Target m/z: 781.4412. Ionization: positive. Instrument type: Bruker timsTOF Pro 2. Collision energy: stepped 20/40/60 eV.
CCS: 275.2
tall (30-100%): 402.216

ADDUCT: [2M+Na]+
NEUTRAL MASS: 379.2260
FORMULA: C23H29N3O2
FRAGMENTS: 402.216 C23H29N3NaO2+
